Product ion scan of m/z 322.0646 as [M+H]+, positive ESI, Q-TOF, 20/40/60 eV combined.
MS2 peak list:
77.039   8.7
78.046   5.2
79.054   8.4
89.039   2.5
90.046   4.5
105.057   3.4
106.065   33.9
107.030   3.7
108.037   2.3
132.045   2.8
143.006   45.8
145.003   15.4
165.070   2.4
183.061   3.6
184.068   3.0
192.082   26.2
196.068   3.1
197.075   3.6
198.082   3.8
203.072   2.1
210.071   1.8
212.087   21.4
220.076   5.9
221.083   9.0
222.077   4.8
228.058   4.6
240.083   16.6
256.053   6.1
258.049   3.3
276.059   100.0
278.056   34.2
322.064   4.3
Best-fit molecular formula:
C16H13ClFNO3
Molecular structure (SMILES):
O=C(O)Cc1cccc(NC(=O)Cc2c(F)cccc2Cl)c1
